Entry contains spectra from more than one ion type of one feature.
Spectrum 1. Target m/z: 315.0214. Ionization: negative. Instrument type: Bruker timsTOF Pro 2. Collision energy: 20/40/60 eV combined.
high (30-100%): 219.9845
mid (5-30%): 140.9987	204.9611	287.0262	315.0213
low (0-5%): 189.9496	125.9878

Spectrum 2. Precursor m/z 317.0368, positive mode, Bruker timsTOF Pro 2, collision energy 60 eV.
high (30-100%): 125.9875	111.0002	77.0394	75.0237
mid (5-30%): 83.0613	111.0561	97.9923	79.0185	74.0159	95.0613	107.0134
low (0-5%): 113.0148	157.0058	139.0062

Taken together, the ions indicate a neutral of 316.0287 from 315.0214 as [M-H]-; 316.0295 from 317.0368 as [M+H]+.
Q: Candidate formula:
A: C12H13ClN2O4S
Q: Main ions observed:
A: from the [M+H]+ precursor, 111.0561 C5H7N2O+, 111.0002 C6H4Cl+, 83.0613 C4H7N2+, 77.0394 C6H5+, 75.0237 C6H3+
Q: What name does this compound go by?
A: 3-chloro-4-methoxy-N-[2-(1,2-oxazol-4-yl)ethyl]benzene-1-sulfonamide
Q: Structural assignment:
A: c1oncc1CCNS(=O)(=O)c1ccc(OC)c(Cl)c1
